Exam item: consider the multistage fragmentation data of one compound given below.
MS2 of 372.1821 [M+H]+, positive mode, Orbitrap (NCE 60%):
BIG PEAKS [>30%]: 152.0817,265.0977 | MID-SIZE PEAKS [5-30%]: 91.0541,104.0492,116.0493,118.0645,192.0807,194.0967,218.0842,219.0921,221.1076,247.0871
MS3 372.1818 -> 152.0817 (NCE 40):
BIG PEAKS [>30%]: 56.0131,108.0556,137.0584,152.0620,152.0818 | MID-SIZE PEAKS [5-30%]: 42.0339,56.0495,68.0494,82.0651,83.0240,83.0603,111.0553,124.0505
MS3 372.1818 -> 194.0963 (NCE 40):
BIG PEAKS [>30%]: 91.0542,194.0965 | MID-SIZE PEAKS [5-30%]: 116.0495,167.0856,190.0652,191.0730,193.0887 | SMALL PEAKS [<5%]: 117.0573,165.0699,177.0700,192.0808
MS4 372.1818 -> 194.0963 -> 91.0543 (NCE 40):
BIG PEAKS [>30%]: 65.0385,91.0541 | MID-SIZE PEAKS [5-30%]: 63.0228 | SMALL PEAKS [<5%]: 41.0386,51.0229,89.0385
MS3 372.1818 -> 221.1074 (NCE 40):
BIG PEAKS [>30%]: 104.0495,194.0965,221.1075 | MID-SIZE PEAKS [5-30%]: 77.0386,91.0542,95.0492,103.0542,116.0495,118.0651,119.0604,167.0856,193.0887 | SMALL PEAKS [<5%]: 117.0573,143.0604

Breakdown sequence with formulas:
C22H22N5O+ -(C15H12N2)-> C7H10N3O+
C22H22N5O+ -(C7H9N3O)-> C15H13N2+
{"formula": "C22H21N5O", "smiles": "CCc1ncn(C)c1NC(=O)c1cc(-c2ccccc2)n(-c2ccccc2)n1"}
